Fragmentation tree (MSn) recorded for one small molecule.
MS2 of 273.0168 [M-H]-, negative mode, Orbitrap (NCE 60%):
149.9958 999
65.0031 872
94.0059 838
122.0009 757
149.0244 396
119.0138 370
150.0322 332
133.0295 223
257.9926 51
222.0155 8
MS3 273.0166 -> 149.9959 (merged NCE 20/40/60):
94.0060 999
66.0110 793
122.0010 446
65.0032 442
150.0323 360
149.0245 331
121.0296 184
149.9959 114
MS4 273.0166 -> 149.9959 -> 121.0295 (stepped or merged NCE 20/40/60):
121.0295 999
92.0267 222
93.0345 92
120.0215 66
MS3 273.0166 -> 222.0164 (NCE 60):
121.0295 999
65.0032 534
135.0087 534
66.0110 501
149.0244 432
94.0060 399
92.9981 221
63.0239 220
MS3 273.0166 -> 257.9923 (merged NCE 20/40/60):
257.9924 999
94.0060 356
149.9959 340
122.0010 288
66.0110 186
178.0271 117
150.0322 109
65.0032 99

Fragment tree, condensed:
C11H10ClO6- -(C4H8ClO2)-> C7H2O4-
C11H10ClO6- -(CH4Cl)-> C10H6O6-
C11H10ClO6- -(CH3)-> C10H7ClO6-
Formula	C11H11ClO6
Class	Benzene and substituted derivatives / Benzoic acids and derivatives
Smiles	C1(=O)OC(C)C(O)c2c(Cl)c(O)c(OC)c(O)c21
Name	5-chloro-4,6,8-trihydroxy-7-methoxy-3-methyl-3,4-dihydroisochromen-1-one
